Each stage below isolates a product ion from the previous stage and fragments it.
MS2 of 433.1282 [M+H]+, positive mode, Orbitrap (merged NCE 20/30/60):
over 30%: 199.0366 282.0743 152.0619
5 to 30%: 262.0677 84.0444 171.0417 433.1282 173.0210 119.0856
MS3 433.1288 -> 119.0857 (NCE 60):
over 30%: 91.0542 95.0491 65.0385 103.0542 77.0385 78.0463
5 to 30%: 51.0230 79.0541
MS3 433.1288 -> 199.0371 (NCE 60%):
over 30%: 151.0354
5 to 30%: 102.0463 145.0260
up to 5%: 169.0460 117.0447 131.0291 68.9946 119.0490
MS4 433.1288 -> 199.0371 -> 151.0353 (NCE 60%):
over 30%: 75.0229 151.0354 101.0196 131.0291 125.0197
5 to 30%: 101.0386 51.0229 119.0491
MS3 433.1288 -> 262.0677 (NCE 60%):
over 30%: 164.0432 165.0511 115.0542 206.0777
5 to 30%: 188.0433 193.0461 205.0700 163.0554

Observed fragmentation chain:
C21H17F4N4O2+ -(C11H11FN4O)-> C10H6F3O+ -(CHFO)-> C9H5F2+
C21H17F4N4O2+ -(C7H7F2N3)-> C14H10F2NO2+
Formula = C21H16F4N4O2
Class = Benzenoids > Benzene and substituted derivatives > Trifluoromethylbenzenes
Smiles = CC1=C(C(=O)Nc2cc3cn[nH]c3cc2F)C(c2ccc(C(F)(F)F)cc2)CC(=O)N1
